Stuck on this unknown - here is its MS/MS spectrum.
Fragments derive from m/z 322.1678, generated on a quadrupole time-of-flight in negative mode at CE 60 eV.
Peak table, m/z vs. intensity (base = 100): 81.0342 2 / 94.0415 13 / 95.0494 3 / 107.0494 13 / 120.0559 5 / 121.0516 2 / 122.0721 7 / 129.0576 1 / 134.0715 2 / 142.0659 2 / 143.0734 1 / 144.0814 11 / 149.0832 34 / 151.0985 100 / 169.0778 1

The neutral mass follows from [M-H]- as 322.1678 + 1.0073 = 323.1751 Da.
Against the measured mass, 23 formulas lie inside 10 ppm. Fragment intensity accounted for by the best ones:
C18H21N5O +1.4 ppm, 100%
C15H22FN5O2 -2.1 ppm, 100%
C16H26N3O2P -3.7 ppm, 100%
C17H26ClN3O -4.2 ppm, 99%
C15H25N5OS -9.0 ppm, 100%
Equal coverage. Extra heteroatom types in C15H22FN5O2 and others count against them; C18H21N5O stands (+1.4 ppm, RDBE 11).
Sub-formulas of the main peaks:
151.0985 C7H11N4-, loss of C11H9NO
149.0832 C7H9N4-, loss of C11H11NO
144.0814 C10H10N-, loss of C8H10N4O
122.0721 C6H8N3-, loss of C12H12N2O
120.0559 C6H6N3-, loss of C12H14N2O
94.0415 C4H4N3-, loss of C14H16N2O
Answer: C18H21N5O, Cc1ccc2[nH]c(C(=O)N3CCC(c4nnc[nH]4)CC3)cc2c1C
